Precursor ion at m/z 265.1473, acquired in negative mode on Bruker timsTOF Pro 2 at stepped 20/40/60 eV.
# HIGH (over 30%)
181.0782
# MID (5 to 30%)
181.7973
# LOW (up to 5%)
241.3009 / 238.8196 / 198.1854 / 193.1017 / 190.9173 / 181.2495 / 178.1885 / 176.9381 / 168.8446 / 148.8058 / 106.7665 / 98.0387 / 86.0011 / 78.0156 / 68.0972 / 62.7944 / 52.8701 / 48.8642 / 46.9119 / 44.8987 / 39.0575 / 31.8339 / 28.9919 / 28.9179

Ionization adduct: [M-H]-. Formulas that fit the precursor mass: C13H19FN4O (+1.1 ppm), C12H26O4S (-2.3 ppm), C10H20F2N4O2 (-3.2 ppm), C12H24ClFN2O (-5.8 ppm), C8H22N6O2S (+7.8 ppm); 12 CHNOPSFCl formulas within 10 ppm. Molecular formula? C13H19FN4O. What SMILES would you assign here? CCCNC(N)=NCCNC(=O)c1ccc(F)cc1.
